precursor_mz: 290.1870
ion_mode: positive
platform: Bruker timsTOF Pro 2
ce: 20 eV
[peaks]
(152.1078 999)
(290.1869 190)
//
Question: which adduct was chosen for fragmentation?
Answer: [M+H]+
Question: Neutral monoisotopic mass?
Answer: 289.1790
Question: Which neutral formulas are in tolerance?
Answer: C9H23N9S (0.0 ppm), C16H23N3O2 (+2.4 ppm), C11H24ClN7 (+5.4 ppm), C11H23F4N3O (+6.9 ppm); 9 CHNOPSFCl formulas within 10 ppm
Question: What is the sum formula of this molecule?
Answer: C16H23N3O2
Question: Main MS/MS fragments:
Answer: 152.1078 C9H14NO+
Question: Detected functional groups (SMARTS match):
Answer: tertiary amine, pyrrolidine
Question: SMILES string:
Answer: c1(C2CCCC2)noc(CN2CC3C4CCC(O4)C3C2)n1
